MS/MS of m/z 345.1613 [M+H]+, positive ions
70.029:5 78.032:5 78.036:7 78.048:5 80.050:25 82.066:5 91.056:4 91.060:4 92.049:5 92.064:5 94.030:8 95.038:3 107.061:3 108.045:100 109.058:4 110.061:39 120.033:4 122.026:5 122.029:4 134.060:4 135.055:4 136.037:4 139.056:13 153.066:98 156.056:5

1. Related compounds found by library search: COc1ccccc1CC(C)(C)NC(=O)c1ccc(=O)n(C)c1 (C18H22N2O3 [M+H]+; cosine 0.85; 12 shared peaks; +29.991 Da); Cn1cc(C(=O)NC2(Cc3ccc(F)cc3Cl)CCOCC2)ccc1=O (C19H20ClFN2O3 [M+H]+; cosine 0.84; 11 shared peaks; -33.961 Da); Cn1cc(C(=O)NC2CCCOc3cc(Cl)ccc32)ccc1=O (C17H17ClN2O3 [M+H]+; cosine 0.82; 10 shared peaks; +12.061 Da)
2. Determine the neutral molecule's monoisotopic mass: 344.1536
3. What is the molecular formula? C19H21FN2O3
4. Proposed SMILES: N(C(=O)c1ccc(=O)n(C)c1)C(C)c1ccc(OCC2CC2)c(F)c1
5. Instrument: Bruker timsTOF Pro 2
6. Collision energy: 60 eV
7. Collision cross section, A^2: 278.4
